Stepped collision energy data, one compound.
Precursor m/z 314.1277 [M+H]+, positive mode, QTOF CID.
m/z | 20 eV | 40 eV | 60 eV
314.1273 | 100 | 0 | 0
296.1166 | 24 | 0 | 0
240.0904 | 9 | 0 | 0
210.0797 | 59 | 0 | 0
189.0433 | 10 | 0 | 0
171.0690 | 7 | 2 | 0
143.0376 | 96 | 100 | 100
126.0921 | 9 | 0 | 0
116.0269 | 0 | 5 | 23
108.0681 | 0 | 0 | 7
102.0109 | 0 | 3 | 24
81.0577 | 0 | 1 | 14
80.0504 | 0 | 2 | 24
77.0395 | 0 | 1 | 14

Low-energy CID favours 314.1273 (C14H21ClN3O3+), whereas high-energy CID favours 143.0376 (C6H8ClN2+).
fragments	296.1166 C14H19ClN3O2+; 210.0797 C10H13ClN3+; 143.0376 C6H8ClN2+; 81.0577 C5H7N+; 80.0504 C5H6N+; 77.0395 C6H5+
formula	C14H20ClN3O3
smiles	Cc1nn(CC(=O)N(CC(C)C(=O)O)C2CC2)c(C)c1Cl
